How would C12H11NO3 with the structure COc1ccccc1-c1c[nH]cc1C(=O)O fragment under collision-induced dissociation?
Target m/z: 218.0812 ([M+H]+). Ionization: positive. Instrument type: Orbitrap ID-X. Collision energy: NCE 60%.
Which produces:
{{102.046, 27},{115.054, 14},{129.057, 16} (C9H7N+),{130.041, 11},{130.065, 11} (C9H8N+),{142.041, 29} (C10H6O+),{143.073, 8} (C10H9N+),{144.081, 8} (C10H10N+),{145.065, 10},{157.052, 27} (C10H7NO+),{158.036, 9},{185.047, 100} (C11H7NO2+)}
